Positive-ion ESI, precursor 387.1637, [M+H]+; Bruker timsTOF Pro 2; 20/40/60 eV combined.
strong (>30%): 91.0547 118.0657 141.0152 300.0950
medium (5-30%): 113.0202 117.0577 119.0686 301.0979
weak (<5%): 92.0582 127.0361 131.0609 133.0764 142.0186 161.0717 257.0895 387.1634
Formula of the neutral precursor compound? C20H20F2N4O2
Proposed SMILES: Fc1ccc(-c2nc(CNc3ccccc3CN3CCOCC3)no2)c(F)c1
